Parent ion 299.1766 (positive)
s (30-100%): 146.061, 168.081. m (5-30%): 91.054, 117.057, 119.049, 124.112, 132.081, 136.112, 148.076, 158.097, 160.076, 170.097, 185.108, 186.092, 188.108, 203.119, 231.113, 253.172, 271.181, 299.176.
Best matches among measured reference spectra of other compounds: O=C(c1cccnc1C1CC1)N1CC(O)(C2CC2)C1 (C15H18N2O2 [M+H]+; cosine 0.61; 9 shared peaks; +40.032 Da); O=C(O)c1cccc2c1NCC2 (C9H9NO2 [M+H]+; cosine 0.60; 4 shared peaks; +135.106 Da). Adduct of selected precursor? [M+H-NH3]+. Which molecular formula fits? C18H25N3O2. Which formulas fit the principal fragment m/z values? 186.092 C12H12NO+; 146.061 C9H8NO+; 91.054 C7H7+. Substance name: 2-({[cyclopentyl(cyclopropyl)carbamoyl]methyl}amino)-6-methylbenzamide. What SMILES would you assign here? Cc1cccc(NCC(=O)N(C2CCCC2)C2CC2)c1C(N)=O. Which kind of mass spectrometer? Bruker timsTOF Pro 2. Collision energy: 20/40/60 eV combined.
